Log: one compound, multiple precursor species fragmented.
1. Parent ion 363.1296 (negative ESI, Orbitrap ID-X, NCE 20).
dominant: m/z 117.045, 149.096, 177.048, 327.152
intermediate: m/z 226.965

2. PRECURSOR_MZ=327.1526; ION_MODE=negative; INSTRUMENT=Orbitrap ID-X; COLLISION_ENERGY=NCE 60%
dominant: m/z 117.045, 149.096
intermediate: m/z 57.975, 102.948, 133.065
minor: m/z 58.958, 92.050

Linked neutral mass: 328.1602 from 363.1296 as [M+Cl]-, 328.1599 from 327.1526 as [M-H]-
Top-ranked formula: C19H24N2OS
Exercise: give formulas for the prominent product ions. from the [M-H]- precursor, 149.096 C10H13O-; 133.065 C9H9O-; 57.975 CNS-
Proposed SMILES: CC(C)(C)c1ccc(OCCNC(=S)Nc2ccccc2)cc1
Name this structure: 1-[2-(4-tert-butylphenoxy)ethyl]-3-phenylthiourea
